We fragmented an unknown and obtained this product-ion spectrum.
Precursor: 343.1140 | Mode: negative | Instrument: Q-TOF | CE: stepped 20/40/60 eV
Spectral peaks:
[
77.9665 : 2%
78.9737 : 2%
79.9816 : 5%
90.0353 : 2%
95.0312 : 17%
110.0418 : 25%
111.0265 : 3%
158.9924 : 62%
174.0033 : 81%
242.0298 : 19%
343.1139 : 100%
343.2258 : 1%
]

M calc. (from [M-H]-): 343.1140 + 1.0073 = 344.1213 Da
Accurate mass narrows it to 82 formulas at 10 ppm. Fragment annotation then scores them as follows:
C14H19F2N4O2P -0.3 ppm, 100%
C15H21FN2O4S +1.9 ppm, 100%
C8H16ClF3N10 +3.7 ppm, 100%
C10H22ClFN6O2S +4.4 ppm, 99%
C9H22FN6O3PS +4.9 ppm, 100%
Fragment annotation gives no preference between C15H21FN2O4S and C8H16ClF3N10; C15H21FN2O4S is the formula (+1.9 ppm, RDBE 6).
Fragments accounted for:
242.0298 C10H9FNO3S-, loss of C5H11NO
174.0033 C6H5FNO2S-, loss of C9H15NO2
158.9924 C6H4FO2S-, loss of C9H16N2O2
95.0312 C6H4F-, loss of C9H16N2O4S
79.9816 H2NO2S-, loss of C15H18FNO2
Pieces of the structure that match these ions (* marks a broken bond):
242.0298 *C(=O)CCCNS(=O)(=O)c1ccc(F)cc1
174.0033 *NS(=O)(=O)c1ccc(F)cc1
158.9924 *S(=O)(=O)c1ccc(F)cc1
95.0312 *c1ccc(F)cc1
Assigned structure CC1CN(C(=O)CCCNS(=O)(=O)c2ccc(F)cc2)CCO1; molecular formula C15H21FN2O4S.
Chiral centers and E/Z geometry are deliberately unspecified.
